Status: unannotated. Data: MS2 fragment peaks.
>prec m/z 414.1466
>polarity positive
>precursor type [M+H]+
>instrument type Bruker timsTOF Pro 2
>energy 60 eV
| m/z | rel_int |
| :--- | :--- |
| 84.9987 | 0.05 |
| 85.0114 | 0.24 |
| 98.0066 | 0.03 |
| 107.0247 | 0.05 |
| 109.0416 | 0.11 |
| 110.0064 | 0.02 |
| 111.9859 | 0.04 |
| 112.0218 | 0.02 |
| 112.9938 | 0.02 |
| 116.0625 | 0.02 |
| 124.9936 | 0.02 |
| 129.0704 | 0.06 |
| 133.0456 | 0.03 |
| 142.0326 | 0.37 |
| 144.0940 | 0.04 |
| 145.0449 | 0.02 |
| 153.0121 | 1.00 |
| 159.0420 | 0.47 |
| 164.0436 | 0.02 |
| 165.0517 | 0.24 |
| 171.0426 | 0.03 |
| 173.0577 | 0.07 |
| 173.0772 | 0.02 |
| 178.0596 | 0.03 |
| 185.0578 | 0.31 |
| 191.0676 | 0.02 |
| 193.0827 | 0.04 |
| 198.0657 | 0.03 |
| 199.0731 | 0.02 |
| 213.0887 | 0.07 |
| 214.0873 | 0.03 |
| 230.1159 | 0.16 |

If [M+H]+ is correct, the neutral compound is 414.1466 - 1.0073 = 413.1393 Da.
168 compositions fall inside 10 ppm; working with C19H22F3N3O2S (+2.0 ppm; RDBE 9).
Sub-formulas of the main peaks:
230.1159 C12H15F3N+, loss of C7H8N2O2S
185.0578 C10H8F3+, loss of C9H15N3O2S
159.0420 C8H6F3+, loss of C11H17N3O2S
153.0121 C6H5N2OS+, loss of C13H18F3NO
142.0326 C6H8NOS+, loss of C13H15F3N2O
Record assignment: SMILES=COCc1nc(CNC(=O)N2CCC(c3ccc(C(F)(F)F)cc3)CC2)cs1; formula=C19H22F3N3O2S
